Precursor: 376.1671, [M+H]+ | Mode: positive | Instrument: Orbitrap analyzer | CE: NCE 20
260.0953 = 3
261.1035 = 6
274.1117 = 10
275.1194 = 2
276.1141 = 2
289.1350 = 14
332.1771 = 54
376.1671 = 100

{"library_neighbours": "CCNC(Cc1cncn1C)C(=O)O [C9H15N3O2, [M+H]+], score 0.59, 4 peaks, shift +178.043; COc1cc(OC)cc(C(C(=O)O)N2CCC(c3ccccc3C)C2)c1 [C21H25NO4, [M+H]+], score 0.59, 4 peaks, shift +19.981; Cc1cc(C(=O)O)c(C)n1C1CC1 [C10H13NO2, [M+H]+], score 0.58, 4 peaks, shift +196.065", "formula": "C19H22FN3O4", "name": "Gatifloxacin", "smiles": "COc1c(N2CCNC(C)C2)c(F)cc2c(=O)c(C(=O)O)cn(C3CC3)c12"}
